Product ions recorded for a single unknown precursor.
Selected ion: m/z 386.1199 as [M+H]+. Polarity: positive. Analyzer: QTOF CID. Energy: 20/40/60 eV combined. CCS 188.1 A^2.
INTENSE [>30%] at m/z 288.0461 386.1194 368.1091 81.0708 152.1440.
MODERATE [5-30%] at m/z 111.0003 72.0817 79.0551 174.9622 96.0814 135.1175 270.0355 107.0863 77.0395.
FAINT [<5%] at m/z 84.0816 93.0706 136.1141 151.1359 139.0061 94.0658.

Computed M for [M+H]+: 386.1199 - 1.0073 = 385.1126
Tolerance 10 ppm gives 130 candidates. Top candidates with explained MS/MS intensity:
C14H25FNO6PS +0.5 ppm, 98%
C11H24ClN7O2S2 +1.2 ppm, 98%
C15H19N3O9 +1.3 ppm, 88%
C10H24N7O3PS2 +1.7 ppm, 99%
C18H24ClNO4S +3.0 ppm, 99%
Fragment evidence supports C18H24ClNO4S and C10H24N7O3PS2 equally; accepted formula C18H24ClNO4S at +3.0 ppm with RDBE 7.
Fragment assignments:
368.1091 C18H23ClNO3S+, loss of water (H2O)
288.0461 C12H15ClNO3S+, loss of C6H10O
152.1440 C10H18N+, loss of C8H7ClO4S
111.0003 C6H4Cl+, loss of C12H21NO4S
81.0708 C6H9+, loss of C12H16ClNO4S
79.0551 C6H7+, loss of C12H18ClNO4S
72.0817 C4H10N+, loss of C14H15ClO4S
Substructure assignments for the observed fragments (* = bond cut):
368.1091 *C(C)(C)CN(CC1(*)CCCC1)C(=O)CS(=O)(=O)c1ccc(Cl)cc1
288.0461 *N(CC(*)(C)C)C(=O)CS(=O)(=O)c1ccc(Cl)cc1
111.0003 *c1ccc(Cl)cc1
81.0708 *CC1(*)CCCC1
Which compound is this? 2-(4-chlorobenzenesulfonyl)-1-{7,7-dimethyl-6-oxa-9-azaspiro[4.5]decan-9-yl}ethan-1-one, C18H24ClNO4S, SMILES CC1(C)CN(C(=O)CS(=O)(=O)c2ccc(Cl)cc2)CC2(CCCC2)O1.
